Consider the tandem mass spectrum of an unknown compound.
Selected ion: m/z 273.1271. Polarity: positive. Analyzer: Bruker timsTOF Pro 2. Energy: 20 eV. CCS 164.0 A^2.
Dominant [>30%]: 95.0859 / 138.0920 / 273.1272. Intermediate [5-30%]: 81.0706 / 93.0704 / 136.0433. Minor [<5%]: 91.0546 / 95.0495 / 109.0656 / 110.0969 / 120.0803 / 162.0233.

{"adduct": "[M+H]+", "precursor_ion": "C12H21N2O3S+", "formula": "C12H20N2O3S", "smiles": "C(=O)(N1CCS(=O)(=O)CC1)N1CC2(CCCC2)C1"}
